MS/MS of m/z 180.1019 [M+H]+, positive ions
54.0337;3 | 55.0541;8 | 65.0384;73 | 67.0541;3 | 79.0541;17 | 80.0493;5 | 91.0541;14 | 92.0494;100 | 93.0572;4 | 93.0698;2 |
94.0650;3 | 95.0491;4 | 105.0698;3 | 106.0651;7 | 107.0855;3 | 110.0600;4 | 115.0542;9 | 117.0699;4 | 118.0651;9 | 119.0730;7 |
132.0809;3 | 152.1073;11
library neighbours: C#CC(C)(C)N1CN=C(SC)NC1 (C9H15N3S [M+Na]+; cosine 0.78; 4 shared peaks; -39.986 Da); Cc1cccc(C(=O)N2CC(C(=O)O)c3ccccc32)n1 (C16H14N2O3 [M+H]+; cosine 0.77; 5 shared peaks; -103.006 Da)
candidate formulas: C10H13NO2 (0.0 ppm), C5H14ClN5 (+4.7 ppm)
formula: C10H13NO2
fragments: 152.1073 C9H14NO+; 92.0494 C6H6N+; 91.0541 C7H7+
np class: Alkaloids / Nicotinic acid alkaloids
smiles: CCCCc1ccc(C(=O)O)nc1
name: fusaric acid
main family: Nectriaceae
instrument: Orbitrap ID-X
collision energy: NCE 60
